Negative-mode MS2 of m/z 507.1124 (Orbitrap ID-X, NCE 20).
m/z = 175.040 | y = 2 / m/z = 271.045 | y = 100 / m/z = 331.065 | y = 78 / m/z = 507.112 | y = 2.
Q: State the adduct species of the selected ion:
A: [M-H]-
Q: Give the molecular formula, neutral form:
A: C23H24O13
Q: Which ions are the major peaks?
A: 271.045 C11H11O8-
Q: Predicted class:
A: Benzenoids > Benzene and substituted derivatives > Benzoic acids and derivatives
Q: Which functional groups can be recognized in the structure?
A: ester; ketone; phenol; alcohol; glycoside; benzene ring
Q: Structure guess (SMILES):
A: O=C(OCC1OC(OC2CCC(=O)c3c(O)ccc(O)c32)C(O)C(O)C1O)c1cc(O)c(O)c(O)c1
